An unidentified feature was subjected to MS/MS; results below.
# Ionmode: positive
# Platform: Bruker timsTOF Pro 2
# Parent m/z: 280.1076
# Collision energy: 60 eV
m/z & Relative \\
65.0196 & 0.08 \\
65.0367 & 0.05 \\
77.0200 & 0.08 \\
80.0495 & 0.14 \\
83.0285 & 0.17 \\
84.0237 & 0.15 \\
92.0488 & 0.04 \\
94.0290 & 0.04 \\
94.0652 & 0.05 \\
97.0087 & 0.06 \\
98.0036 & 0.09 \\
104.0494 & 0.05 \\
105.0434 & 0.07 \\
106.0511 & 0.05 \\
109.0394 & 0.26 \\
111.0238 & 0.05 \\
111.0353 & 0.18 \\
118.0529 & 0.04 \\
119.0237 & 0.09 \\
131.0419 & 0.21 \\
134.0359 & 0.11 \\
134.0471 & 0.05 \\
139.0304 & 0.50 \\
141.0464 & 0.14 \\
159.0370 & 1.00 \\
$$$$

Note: [M+H]+ assumed; M = 280.1076 - 1.0073 = 279.1003 Da.
Mass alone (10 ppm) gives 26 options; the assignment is C11H13F4N3O, error +3.0 ppm, RDBE 5.
Main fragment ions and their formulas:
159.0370 C6H5F2N2O+, loss of C5H9F2N
139.0304 C6H4FN2O+, loss of C5H10F3N
131.0419 C5H5F2N2+, loss of C6H9F2NO
111.0353 C5H4FN2+, loss of C6H10F3NO
109.0394 C5H5N2O+, loss of C6H9F4N
Likely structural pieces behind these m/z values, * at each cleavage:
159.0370 *C(=O)c1cnn(C)c1C(F)F
131.0419 *c1cnn(C)c1C(F)F
109.0394 *C(=O)c1cnn(C)c1*
The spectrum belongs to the C11H13F4N3O compound Cn1ncc(C(=O)N(CC(F)F)C2CC2)c1C(F)F.
